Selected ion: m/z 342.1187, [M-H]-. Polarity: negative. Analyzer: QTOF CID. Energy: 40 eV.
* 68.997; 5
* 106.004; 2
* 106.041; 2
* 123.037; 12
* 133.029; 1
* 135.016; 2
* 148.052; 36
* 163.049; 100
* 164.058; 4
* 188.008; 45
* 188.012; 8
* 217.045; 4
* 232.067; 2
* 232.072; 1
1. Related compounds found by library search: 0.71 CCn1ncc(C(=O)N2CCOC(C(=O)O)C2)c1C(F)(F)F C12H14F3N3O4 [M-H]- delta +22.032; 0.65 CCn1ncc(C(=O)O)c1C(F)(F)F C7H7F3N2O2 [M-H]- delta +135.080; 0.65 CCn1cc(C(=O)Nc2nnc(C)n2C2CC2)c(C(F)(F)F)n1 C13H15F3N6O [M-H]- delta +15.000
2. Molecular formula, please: C14H16F3N5O2
3. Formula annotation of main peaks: 188.008 C6HF3N3O-; 163.049 C6H6F3N2-; 148.052 C7H6N3O-
4. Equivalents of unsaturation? 8
5. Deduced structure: FC(F)(F)c1nn(CC)cc1C(=O)NC1CC(O)C1n1cccn1
